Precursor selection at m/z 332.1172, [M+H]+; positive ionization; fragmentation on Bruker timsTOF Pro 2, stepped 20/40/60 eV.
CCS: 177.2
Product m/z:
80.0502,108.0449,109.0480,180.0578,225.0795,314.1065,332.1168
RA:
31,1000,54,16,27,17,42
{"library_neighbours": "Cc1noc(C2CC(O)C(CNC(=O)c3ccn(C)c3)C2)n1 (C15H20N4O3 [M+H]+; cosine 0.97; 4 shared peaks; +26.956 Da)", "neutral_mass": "331.1088", "formula": "C17H18ClN3O2", "smiles": "Cc1[nH]ccc1C(=O)NC1CCCN(c2ccccc2Cl)C1=O", "name": "N-[1-(2-chlorophenyl)-2-oxopiperidin-3-yl]-2-methyl-1H-pyrrole-3-carboxamide"}
